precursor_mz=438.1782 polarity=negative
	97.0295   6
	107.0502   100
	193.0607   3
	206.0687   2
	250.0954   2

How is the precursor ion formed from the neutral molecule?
[M-H]-
Give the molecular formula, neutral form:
C22H25N5O5
Calculated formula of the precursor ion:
C22H24N5O5-
Major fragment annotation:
107.0502 C7H7O-
Enter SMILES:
Cc1ccccc1OCC(O)Cn1c(NCc2ccco2)nc2c1c(=O)n(C)c(=O)n2C
Instrument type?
Orbitrap ID-X
Which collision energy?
NCE 60%
